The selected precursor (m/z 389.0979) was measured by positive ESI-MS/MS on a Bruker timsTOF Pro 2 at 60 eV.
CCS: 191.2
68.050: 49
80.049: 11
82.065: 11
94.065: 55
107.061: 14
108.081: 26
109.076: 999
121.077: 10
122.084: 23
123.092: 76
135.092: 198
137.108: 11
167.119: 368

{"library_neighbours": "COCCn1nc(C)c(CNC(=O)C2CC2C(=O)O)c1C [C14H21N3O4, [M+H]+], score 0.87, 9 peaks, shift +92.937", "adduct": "[M+H]+", "formula": "C18H21BrN4O", "fragments": "167.119 C9H15N2O+; 135.092 C8H11N2+; 123.092 C7H11N2+; 109.076 C6H9N2+; 94.065 C6H8N+", "smiles": "COCCn1nc(C)c(CNc2ccnc3cc(Br)ccc23)c1C", "name": "7-bromo-N-{[1-(2-methoxyethyl)-3,5-dimethyl-1H-pyrazol-4-yl]methyl}quinolin-4-amine"}
